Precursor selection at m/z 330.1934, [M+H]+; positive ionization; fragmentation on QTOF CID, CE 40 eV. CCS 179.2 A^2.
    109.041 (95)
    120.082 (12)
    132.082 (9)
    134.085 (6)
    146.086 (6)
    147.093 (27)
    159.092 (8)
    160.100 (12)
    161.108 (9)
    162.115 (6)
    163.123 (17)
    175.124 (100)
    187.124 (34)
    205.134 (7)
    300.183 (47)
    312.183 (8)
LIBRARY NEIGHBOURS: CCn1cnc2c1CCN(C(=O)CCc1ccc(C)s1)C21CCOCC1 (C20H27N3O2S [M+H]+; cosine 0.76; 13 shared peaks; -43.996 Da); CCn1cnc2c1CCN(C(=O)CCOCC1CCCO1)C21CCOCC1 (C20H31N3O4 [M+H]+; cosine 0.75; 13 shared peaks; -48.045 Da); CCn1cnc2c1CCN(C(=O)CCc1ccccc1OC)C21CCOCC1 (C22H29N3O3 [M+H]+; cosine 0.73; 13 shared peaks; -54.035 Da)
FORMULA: C17H23N5O2
FRAGMENTS: 300.183 C16H22N5O+; 187.124 C12H15N2+; 175.124 C11H15N2+; 163.123 C10H15N2+; 160.100 C10H12N2+; 147.093 C9H11N2+; 120.082 C8H10N+; 109.041 C5H5N2O+
NEUTRAL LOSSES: CH2O (formaldehyde) to 300.183
SMILES: CCn1cnc2c1CCN(C(=O)c1cnn(C)c1)C21CCOCC1
